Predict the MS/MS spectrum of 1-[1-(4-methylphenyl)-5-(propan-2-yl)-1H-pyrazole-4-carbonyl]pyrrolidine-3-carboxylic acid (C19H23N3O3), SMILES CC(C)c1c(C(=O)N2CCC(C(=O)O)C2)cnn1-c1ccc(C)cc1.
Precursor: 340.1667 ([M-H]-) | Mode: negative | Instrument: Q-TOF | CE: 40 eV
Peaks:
m/z 92.050 = 16, 94.052 = 6, 104.049 = 5, 106.066 = 100, 199.123 = 43, 296.176 = 7
